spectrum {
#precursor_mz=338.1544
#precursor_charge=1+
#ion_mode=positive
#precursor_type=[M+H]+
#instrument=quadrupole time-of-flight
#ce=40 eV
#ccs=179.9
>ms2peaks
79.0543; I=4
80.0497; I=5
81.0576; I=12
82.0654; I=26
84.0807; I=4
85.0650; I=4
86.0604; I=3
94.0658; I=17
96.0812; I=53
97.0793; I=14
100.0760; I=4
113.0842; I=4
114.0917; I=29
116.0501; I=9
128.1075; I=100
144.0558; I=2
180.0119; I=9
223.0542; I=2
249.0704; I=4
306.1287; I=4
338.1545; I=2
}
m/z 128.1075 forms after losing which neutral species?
C9H10N2O2S
What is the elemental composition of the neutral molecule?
C16H23N3O3S
Determine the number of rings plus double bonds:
7
Q: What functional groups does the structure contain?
methoxy, tertiary amine, nitrile, sulfonamide, benzene ring, pyrrolidine
Propose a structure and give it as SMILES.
COC1CC(CN(C)S(=O)(=O)c2ccc(C#N)c(C)c2)N(C)C1
